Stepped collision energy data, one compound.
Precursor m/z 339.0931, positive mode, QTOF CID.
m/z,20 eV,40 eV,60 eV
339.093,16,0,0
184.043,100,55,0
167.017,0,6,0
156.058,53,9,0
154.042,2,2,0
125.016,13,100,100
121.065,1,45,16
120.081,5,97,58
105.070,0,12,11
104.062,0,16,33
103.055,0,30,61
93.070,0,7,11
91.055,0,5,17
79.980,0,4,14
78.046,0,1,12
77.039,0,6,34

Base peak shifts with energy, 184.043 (C8H10NO2S+) first, then 125.016 (C7H6Cl+) at the top of the ramp.
ADDUCT: [M+H]+
FRAGMENTS: 184.043 C8H10NO2S+; 156.058 C8H11ClN+; 125.016 C7H6Cl+; 120.081 C8H10N+; 105.070 C8H9+; 104.062 C8H8+; 103.055 C8H7+; 93.070 C7H9+
FORMULA: C16H19ClN2O2S
SMILES: c1(C(C)N(C)Cc2cccc(Cl)c2)ccc(S(N)(=O)=O)cc1
NAME: 4-(1-{[(3-chlorophenyl)methyl](methyl)amino}ethyl)benzene-1-sulfonamide
